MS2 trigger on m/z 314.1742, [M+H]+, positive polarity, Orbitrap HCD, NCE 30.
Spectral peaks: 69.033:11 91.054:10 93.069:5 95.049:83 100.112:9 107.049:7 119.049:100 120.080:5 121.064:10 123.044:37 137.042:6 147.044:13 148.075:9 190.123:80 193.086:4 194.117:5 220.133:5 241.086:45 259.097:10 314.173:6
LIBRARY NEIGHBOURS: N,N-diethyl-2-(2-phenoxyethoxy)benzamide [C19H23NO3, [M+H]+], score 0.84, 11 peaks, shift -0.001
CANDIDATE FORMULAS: C14H23F4NO2 (+1.4 ppm), C12H20FN7O2 (+2.1 ppm), C19H23NO3 (-2.8 ppm), C10H25FN5O3P (-3.1 ppm), C12H28FN3OS2 (+3.6 ppm); 14 CHNOPSFCl formulas within 5 ppm
FORMULA: C19H23NO3
FRAGMENTS: 190.123 C12H16NO+, 119.049 C8H7O+, 95.049 C6H7O+
SMILES: COc1ccccc1OCCCC(=O)Nc1ccc(C)c(C)c1
